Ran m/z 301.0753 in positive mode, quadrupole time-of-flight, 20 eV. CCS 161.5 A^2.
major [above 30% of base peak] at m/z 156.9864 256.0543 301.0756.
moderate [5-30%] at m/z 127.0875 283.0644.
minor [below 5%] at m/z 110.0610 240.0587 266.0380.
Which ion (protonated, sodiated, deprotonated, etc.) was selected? [M+H]+
Formula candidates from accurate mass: C13H14ClFN2O3 (+1.1 ppm), C9H12F4N4OS (+4.1 ppm), C8H14F2N4O4S (-7.9 ppm); 51 CHNOPSFCl formulas within 10 ppm
What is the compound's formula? C13H14ClFN2O3
Assign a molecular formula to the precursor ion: C13H15ClFN2O3+
Give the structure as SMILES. NC(=O)C1(O)CCCN(C(=O)c2ccc(Cl)cc2F)C1
Name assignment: 1-(4-chloro-2-fluorobenzoyl)-3-hydroxypiperidine-3-carboxamide
